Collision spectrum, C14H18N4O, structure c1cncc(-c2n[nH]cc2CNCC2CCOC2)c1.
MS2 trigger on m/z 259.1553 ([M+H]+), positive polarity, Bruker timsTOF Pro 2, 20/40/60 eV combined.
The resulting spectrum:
30-100% at m/z 158.072 [C9H8N3+].
5-30% at m/z 77.039, 103.055, 117.055, 118.054 [C7H6N2+], 130.066, 131.062 [C8H7N2+], 259.157 [C14H19N4O+].
0-5% at m/z 102.092 [C5H12NO+], 104.050, 141.045 [C9H5N2+], 160.088 [C9H10N3+].
CCS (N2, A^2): 155.4
